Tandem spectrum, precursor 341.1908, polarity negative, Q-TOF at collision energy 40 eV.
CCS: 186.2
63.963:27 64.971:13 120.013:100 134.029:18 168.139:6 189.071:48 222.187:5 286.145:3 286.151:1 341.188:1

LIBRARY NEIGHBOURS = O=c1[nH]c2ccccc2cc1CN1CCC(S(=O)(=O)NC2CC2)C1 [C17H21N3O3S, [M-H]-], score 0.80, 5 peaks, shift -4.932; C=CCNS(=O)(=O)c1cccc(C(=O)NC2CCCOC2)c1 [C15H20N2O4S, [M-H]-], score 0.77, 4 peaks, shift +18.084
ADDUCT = [M-H]-
NEUTRAL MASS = 342.1977
CANDIDATE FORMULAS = C17H30N2O3S (+1.1 ppm), C17H28ClFN4 (-1.7 ppm), C13H30N2O8 (-6.3 ppm), C17H30F4S (-6.9 ppm), C17H27FN2O4 (+7.6 ppm); 35 CHNOPSFCl formulas within 10 ppm
FORMULA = C17H30N2O3S
GROUPS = amide, sulfonamide, pyrrolidine
SMILES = CC1(C)CCCC(CC(=O)N2CCC(S(=O)(=O)NC3CC3)C2)C1
